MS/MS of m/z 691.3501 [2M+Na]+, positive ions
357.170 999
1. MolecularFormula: C20H22N4O
2. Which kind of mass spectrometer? Bruker timsTOF Pro 2
3. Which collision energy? 20 eV
4. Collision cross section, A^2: 248.4
